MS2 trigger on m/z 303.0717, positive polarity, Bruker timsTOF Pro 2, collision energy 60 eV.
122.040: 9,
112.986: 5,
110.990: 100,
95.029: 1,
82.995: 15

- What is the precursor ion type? [M+H]+
- Which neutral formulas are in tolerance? C16H15ClN2S (-0.1 ppm), C6H13ClF2N8S (+1.2 ppm), C11H18ClF2O3P (-2.0 ppm), C14H11FN4OS (+2.2 ppm), C12H18Cl2F2O2 (-2.5 ppm); 58 CHNOPSFCl formulas within 10 ppm
- Composition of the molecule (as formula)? C14H11FN4OS
- Canonical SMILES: O=C(NCc1nc(-c2ccc(F)cc2)n[nH]1)c1cccs1
